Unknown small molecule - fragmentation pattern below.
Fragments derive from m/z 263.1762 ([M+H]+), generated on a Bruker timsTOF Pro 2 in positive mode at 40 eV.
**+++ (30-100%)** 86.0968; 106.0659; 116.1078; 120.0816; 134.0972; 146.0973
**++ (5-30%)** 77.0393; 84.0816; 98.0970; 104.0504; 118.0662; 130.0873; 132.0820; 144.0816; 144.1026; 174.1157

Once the [M+H]+ adduct is accounted for, M = 263.1762 - 1.0073 = 262.1689 Da.
8 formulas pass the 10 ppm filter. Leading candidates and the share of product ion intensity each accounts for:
C12H23FN2O3 -1.3 ppm, 28%
C15H22N2O2 +3.0 ppm, 100%
C8H19FN8O +8.9 ppm, 54%
m/z 130.0873 unexplained by C8H19FN8O; explained by C15H22N2O2 as C6H12NO2+.
In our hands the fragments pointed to C15H22N2O2: +3.0 ppm, RDBE 6.
Fragment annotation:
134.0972 C9H12N+, loss of C6H11NO2
120.0816 C8H10N+, loss of C7H13NO2
116.1078 C6H14NO+, loss of C9H9NO
106.0659 C7H8N+, loss of C8H15NO2
86.0968 C5H12N+, loss of C10H11NO2
Assigned: 2-(4-phenyl-1,4-diazepan-1-yl)butanoic acid / C15H22N2O2 / CCC(C(=O)O)N1CCCN(c2ccccc2)CC1
